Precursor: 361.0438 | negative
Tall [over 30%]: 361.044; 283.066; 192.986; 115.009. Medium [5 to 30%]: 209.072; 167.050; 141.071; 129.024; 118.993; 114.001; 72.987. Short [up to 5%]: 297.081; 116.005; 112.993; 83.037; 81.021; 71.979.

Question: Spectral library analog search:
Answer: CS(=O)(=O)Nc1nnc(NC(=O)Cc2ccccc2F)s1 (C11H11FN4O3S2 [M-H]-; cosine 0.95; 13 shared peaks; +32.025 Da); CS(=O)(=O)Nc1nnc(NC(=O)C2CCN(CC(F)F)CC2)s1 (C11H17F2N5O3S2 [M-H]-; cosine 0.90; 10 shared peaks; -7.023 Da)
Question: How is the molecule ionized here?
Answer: [M-H]-
Question: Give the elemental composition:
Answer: C15H14N4O3S2
Question: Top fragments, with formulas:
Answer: 283.066 C14H11N4OS-; 192.986 C3H5N4O2S2-; 141.071 C11H9-; 129.024 C3H5N4S-; 115.009 C2H3N4S-; 112.993 C2HN4S-
Question: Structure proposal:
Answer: CS(=O)(=O)Nc1nnc(NC(=O)Cc2ccc3ccccc3c2)s1
Question: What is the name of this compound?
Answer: N-(5-methanesulfonamido-1,3,4-thiadiazol-2-yl)-2-(naphthalen-2-yl)acetamide
Question: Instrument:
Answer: Bruker timsTOF Pro 2
Question: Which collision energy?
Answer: stepped 20/40/60 eV
Question: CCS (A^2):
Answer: 189.6
